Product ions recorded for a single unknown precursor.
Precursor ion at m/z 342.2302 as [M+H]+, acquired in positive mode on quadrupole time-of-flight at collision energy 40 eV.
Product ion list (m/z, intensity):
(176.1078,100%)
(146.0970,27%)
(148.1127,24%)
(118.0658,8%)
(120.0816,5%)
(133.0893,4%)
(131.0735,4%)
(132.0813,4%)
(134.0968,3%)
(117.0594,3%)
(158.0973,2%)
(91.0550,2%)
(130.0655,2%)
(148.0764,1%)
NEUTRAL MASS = 341.2216
PRECURSOR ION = C19H28N5O+
FRAGMENTS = 176.1078 C11H14NO+, 148.1127 C10H14N+, 146.0970 C10H12N+
FORMULA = C19H27N5O
GROUPS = secondary amine, aniline nitrogen, benzene ring, morpholine
SMILES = C1CN(c2ccccc2CNC2CCc3nc(CC)nn3C2)CCO1
NAME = 2-ethyl-N-{[2-(morpholin-4-yl)phenyl]methyl}-5H,6H,7H,8H-[1,2,4]triazolo[1,5-a]pyridin-6-amine
